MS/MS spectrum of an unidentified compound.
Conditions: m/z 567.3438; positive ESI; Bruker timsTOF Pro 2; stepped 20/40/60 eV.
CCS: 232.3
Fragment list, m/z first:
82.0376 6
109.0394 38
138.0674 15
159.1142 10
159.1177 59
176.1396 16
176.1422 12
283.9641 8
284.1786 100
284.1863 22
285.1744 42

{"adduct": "[2M+H]+", "formula": "C17H21N3O", "smiles": "Cc1ccc(C)c(C2CCCN2C(=O)Cc2ccn[nH]2)c1"}
